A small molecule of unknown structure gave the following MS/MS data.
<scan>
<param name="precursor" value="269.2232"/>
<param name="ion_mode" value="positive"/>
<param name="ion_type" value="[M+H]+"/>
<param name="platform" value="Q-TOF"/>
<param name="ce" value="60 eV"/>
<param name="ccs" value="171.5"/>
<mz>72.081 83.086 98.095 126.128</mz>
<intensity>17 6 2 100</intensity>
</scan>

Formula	C15H28N2O2
Smiles	CC(C(=O)NC1CCC(O)CC1)N1CCCCCC1
